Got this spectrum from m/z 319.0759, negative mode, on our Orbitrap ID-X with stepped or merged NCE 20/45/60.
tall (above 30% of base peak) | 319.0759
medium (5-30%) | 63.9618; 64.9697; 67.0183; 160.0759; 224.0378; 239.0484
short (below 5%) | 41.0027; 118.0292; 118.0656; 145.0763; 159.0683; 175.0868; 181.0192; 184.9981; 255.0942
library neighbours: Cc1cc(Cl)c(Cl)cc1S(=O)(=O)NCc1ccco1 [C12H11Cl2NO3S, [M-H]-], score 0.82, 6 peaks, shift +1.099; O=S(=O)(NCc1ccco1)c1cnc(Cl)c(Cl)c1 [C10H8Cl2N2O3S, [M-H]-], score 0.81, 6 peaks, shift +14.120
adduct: [M-H]-
neutral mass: 320.0831
formula: C15H16N2O4S
smiles: CC(=O)N1CCc2cc(S(=O)(=O)NCc3ccco3)ccc21
name: 1-acetyl-N-(2-furylmethyl)-5-indolinesulfonamide
